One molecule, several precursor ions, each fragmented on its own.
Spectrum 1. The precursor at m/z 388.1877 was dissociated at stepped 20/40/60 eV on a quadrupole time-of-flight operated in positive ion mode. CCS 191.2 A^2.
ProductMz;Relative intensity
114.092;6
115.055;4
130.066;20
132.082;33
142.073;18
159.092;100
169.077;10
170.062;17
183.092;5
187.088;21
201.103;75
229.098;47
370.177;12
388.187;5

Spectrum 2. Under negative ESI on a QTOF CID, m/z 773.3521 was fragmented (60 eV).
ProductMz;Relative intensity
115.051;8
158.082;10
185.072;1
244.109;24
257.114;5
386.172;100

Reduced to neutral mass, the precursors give 387.1804 from 388.1877 as [M+H]+, 387.1797 from 773.3521 as [2M-H]-.
formula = C20H25N3O5
fragments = from the [M+H]+ precursor, 229.098 C13H13N2O2+, 201.103 C12H13N2O+, 187.088 C11H11N2O+, 159.092 C10H11N2+, 132.082 C9H10N+
smiles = CC(=O)NC(Cc1c[nH]c2ccccc12)C(=O)NCC1(C(=O)O)CCOCC1
